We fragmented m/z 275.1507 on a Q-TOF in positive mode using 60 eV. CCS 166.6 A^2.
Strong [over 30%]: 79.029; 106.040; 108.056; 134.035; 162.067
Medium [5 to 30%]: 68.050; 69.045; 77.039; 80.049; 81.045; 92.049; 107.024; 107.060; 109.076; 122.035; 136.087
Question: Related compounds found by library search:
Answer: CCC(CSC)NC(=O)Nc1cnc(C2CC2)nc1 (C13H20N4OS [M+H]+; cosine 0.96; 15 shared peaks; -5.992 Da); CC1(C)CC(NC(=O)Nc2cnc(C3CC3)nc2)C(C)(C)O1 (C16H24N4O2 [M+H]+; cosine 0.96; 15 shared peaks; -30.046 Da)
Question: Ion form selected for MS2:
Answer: [M+H]+
Question: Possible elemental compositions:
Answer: C14H18N4O2 (+1.6 ppm), C9H21F3N4S (-1.7 ppm), C11H19FN4O3 (-2.5 ppm), C14H26OS2 (+3.3 ppm), C11H22ClF3N2 (+3.9 ppm); 12 CHNOPSFCl formulas within 10 ppm
Question: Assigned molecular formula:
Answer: C14H18N4O2
Question: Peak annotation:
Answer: 162.067 C8H8N3O+; 134.035 C6H4N3O+; 108.056 C5H6N3+
Question: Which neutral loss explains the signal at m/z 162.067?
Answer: C6H11NO
Question: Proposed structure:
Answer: O=C(Nc1cnc(C2CC2)nc1)NC1CC2CCC1O2
Question: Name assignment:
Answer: 1-(2-cyclopropylpyrimidin-5-yl)-3-{7-oxabicyclo[2.2.1]heptan-2-yl}urea
